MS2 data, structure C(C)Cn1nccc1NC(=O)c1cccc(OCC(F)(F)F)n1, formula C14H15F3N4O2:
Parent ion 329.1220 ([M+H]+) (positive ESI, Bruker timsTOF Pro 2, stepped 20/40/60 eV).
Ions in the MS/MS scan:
strong (>30%): 93.0213 176.0326 329.1230
medium (5-30%): 110.0352 204.0274 269.0651 287.0758
weak (<5%): 78.0342 128.0311 152.0824 178.0463 194.0429
